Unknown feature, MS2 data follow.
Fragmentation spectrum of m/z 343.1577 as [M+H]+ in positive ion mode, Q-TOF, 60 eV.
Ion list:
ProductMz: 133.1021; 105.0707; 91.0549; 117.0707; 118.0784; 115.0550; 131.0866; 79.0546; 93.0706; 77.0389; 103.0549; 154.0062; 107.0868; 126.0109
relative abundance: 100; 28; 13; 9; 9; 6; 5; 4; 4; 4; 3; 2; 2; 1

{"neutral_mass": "342.1499", "precursor_ion": "C20H24ClN2O+", "fragments": "133.1021 C10H13+, 118.0784 C9H10+, 117.0707 C9H9+, 105.0707 C8H9+, 91.0549 C7H7+", "diagnostic_ions": "91.0549 = benzyl/tropylium, 77.0389 = phenyl", "formula": "C20H23ClN2O", "rdbe": "10", "groups": "amide, aniline nitrogen, benzene ring, aryl chloride", "smiles": "Cc1cc(C)c(CNc2ccc(C(=O)NC3CC3)c(Cl)c2)c(C)c1", "name": "2-chloro-N-cyclopropyl-4-{[(2,4,6-trimethylphenyl)methyl]amino}benzamide"}
